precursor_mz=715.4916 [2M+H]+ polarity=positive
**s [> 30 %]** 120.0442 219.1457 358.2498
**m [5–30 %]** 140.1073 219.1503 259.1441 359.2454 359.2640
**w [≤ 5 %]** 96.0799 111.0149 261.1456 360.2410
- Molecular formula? C21H31N3O2
- Formula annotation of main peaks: 358.2498 C21H32N3O2+; 259.1441 C15H19N2O2+; 219.1503 C13H19N2O+; 140.1073 C8H14NO+; 120.0442 C7H6NO+
- Molecular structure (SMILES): C1CNCCC1CCC(=O)Nc1ccc(C(=O)N2CCCCCC2)cc1
- Which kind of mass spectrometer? Bruker timsTOF Pro 2
- CE: 60 eV
- Collision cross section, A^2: 276.8
